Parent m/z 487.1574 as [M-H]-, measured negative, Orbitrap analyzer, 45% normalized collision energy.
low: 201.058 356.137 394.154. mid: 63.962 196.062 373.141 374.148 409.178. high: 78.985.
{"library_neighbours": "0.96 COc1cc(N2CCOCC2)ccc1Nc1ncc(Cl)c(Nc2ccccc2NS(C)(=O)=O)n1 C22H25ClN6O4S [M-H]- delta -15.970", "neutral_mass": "488.1642", "formula": "C22H25FN6O4S", "fragments": "373.141 C20H17N6O2-, 78.985 CH3O2S-, 63.962 O2S-", "smiles": "COc1cc(N2CCOCC2)ccc1Nc1ncc(F)c(Nc2ccccc2NS(C)(=O)=O)n1"}
